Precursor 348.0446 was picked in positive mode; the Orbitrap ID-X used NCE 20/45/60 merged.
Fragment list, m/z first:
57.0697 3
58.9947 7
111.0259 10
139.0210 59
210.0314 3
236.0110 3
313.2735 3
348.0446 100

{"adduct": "[M+Na]+", "neutral_mass": "325.0555", "precursor_ion": "C13H15N3NaO3S2+", "formula": "C13H15N3O3S2", "rdbe": "8", "smiles": "Cc1scc(C(=O)NS(=O)(=O)c2cnc3n2CCC3)c1C"}
